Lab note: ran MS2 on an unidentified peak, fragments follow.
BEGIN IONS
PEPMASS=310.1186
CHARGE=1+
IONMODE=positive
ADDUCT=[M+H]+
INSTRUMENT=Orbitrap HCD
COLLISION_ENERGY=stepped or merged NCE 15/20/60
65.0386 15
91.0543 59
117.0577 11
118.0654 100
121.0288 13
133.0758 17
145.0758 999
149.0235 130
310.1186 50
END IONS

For [M+H]+ the neutral molecule weighs 310.1186 - 1.0073 = 309.1113.
Note: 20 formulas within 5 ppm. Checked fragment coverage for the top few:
C17H15N3O3 -0.1 ppm, 100%
C15H17F2N3S +0.6 ppm, 99%
C10H15N9OS -2.3 ppm, 100%
C14H16FN3O4 -3.8 ppm, 100%
Rather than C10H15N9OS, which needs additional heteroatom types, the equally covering C17H15N3O3 is selected (-0.1 ppm, RDBE 12).
Can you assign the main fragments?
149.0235 C8H5O3+, loss of C9H11N3
145.0758 C9H9N2+, loss of C8H7NO3
118.0654 C8H8N+, loss of C9H8N2O3
91.0543 C7H7+, loss of C10H9N3O3
Bond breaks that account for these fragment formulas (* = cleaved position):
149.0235 *C(=O)c1ccc2c(c1)OCO2
145.0758 *Cc1nn(C)c2ccccc12
Formula C17H15N3O3 - structure Cn1nc(CNC(=O)c2ccc3c(c2)OCO3)c2ccccc21.
